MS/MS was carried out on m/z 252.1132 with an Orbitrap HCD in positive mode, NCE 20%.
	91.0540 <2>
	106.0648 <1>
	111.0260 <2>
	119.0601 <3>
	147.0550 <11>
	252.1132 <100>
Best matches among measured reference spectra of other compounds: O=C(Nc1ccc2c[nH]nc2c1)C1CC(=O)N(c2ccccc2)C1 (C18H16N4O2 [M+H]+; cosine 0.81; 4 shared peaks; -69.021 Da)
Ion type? [M+H]+
Predicted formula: C15H13N3O
What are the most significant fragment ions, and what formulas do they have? 147.0550 C8H7N2O+; 119.0601 C7H7N2+
Enter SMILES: O=C(NCc1ccccc1)c1c[nH]c2ncccc12
